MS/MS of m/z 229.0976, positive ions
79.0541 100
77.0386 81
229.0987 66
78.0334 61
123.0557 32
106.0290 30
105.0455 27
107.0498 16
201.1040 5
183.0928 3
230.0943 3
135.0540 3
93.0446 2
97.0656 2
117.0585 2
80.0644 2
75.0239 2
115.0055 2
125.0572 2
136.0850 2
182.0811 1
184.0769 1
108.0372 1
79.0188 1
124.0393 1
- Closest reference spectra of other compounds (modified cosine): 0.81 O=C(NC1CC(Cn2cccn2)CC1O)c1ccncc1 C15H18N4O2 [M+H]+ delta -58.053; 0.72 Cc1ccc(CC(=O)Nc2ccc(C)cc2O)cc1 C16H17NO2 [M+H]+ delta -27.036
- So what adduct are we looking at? [M+H-H2O]+
- What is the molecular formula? C13H14N2O3
- Calculated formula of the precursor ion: C13H13N2O2+
- Proposed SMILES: O=C(NC1CC(C(=O)O)C2CC12)c1ccccn1
- Common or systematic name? rac-(1R,2R,4S,5S)-4-(pyridine-2-amido)bicyclo[3.1.0]hexane-2-carboxylic acid
- Instrument: Bruker timsTOF Pro 2
- CE: 20/40/60 eV combined
- Collision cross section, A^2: 144.5
